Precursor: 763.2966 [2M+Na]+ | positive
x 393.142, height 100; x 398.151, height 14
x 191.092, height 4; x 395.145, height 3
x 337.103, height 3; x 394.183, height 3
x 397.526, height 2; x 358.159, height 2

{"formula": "C20H22N2O5", "smiles": "CCOC(=O)C1CCCN(C(=O)c2ccc(NC(=O)c3ccco3)cc2)C1", "instrument": "Bruker timsTOF Pro 2", "collision_energy": "60 eV", "ccs": "271.3"}
